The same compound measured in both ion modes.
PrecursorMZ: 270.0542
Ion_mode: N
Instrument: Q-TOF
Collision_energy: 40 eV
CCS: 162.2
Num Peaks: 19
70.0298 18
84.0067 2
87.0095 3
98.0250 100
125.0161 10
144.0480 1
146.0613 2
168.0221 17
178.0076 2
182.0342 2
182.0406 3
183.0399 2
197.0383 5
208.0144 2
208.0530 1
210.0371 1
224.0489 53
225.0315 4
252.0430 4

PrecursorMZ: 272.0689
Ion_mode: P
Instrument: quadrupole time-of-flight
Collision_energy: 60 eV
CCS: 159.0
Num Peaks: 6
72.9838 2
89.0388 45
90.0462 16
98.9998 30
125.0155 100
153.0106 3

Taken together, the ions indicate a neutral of 271.0615 from 270.0542 as [M-H]-; 271.0616 from 272.0689 as [M+H]+.
Which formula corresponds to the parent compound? C12H14ClNO4. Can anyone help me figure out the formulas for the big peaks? from the [M+H]+ precursor, 153.0106 C8H6ClO+; 125.0155 C7H6Cl+; 90.0462 C7H6+; 89.0388 C7H5+. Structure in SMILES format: Cc1c(Cl)cccc1C(=O)NCC(C)(O)C(=O)O.
